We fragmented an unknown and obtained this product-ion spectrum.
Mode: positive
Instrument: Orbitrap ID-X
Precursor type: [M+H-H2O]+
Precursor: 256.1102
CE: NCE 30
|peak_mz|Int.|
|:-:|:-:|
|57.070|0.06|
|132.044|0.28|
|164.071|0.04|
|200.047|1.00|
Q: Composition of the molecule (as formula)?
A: C13H20ClNO3
Q: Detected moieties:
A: phenol, alcohol, methoxy, secondary amine, benzene ring, aryl chloride
Q: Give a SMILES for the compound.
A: COc1c(O)ccc(C(O)CNC(C)(C)C)c1Cl
